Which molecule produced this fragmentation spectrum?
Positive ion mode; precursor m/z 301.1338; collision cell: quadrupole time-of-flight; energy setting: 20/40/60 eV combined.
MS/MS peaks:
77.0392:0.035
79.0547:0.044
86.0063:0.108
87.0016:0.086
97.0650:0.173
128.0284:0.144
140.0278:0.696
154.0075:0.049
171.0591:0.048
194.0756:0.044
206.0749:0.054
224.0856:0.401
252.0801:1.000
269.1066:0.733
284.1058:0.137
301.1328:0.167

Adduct [M+H]+ -> M = 301.1338 - 1.0073 = 300.1265 Da
With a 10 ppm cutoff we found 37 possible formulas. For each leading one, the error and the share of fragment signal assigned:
C10H14F2N8O +2.2 ppm, 28%
C12H20N4O3S +3.0 ppm, 86%
C10H22FN2O5P +5.0 ppm, 30%
C9H18F2N4O5 +6.7 ppm, 40%
C14H18F2N2O3 -6.7 ppm, 25%
Formula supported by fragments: C12H20N4O3S, +3.0 ppm, RDBE 5.
Assigned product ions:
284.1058 C12H18N3O3S+, loss of ammonia (H3N)
269.1066 C11H17N4O2S+, loss of methanol (CH4O)
252.0801 C11H14N3O2S+, loss of CH7NO
224.0856 C10H14N3OS+, loss of C2H7NO2
140.0278 C5H6N3S+, loss of C7H15NO3
128.0284 C4H6N3S+, loss of C8H15NO3
97.0650 C6H9O+, loss of C6H12N4O2S
Annotated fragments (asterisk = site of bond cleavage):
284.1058 *C(=O)C1(CNc2nc(C(C)OC)ns2)CCOCC1
269.1066 *C(C)c1nsc(NCC2(C(N)=O)CCOCC2)n1
252.0801 *C(=O)C1(CNc2nc(C(*)C)ns2)CCOCC1
224.0856 *C(C)c1nsc(NCC2(*)CCOCC2)n1
The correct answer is 4-({[3-(1-methoxyethyl)-1,2,4-thiadiazol-5-yl]amino}methyl)oxane-4-carboxamide, C12H20N4O3S, SMILES COC(C)c1nsc(NCC2(C(N)=O)CCOCC2)n1.
